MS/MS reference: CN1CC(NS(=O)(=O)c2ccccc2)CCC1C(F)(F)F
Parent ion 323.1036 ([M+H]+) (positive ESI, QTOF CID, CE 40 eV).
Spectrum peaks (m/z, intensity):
0-5%: 77.040	82.066	96.082. 5-30%: 97.089	112.038	138.053	152.069. 30-100%: 166.085.
